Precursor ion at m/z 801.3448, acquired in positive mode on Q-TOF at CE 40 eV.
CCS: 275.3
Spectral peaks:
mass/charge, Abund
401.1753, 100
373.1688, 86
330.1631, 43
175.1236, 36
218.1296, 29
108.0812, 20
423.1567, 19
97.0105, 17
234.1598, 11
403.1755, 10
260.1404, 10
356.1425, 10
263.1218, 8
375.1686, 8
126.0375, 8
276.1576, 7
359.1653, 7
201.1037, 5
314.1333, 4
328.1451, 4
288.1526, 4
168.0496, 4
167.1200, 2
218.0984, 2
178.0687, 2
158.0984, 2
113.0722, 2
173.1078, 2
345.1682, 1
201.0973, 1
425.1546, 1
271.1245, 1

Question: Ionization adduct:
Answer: [2M+H]+
Question: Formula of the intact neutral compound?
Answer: C19H24N6O2S
Question: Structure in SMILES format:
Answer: CC(=O)N(Cc1ccsc1)C1CC12CCN(C(=O)C1(n3cnnn3)CC1)CC2
